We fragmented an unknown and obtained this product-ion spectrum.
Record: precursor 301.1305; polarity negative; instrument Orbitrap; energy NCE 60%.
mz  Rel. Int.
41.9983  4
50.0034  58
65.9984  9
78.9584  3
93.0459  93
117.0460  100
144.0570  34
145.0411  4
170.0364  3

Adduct [M-H]- -> M = 301.1305 + 1.0073 = 302.1378 Da
Q: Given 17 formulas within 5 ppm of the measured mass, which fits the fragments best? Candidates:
C13H20F2N4S +0.3 ppm, 93%
C15H18N4O3 -0.4 ppm, 99%
C10H19ClN8O +2.5 ppm, 86%
C9H19N8O2P +3.0 ppm, 98%
Best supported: C15H18N4O3, mass error -0.4 ppm, RDBE 9.
What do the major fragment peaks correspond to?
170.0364 C9H4N3O-, loss of C6H13NO2
144.0570 C8H6N3-, loss of C7H11NO3
50.0034 C3N-, loss of C12H17N3O3
41.9983 CNO-, loss of C14H17N3O2; cyanate
Which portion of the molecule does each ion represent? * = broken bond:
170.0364 *C(=O)c1cnn(-c2cccnc2)c1
144.0570 *c1cnn(-c2cccnc2)c1
Identified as CCC(C)C(NC(=O)c1cnn(-c2cccnc2)c1)C(=O)O (molecular formula C15H18N4O3).
